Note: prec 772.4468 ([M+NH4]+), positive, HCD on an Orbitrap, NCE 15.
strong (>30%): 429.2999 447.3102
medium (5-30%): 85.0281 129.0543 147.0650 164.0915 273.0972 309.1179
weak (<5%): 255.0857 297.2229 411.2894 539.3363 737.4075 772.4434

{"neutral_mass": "754.4140", "formula": "C39H62O14", "precursor_ion": "C39H66NO14+", "class": "Lipids and lipid-like molecules / Steroids and steroid derivatives", "smiles": "C1(OC2C(OC3CCC4(C)C(C3)C(=O)CC3C4CCC4(C)C3CC3OC5(CCC(C)CO5)C(C)C34O)OC(CO)C(O)C2O)OC(C)C(O)C(O)C1O", "name": "25(R)-3"}
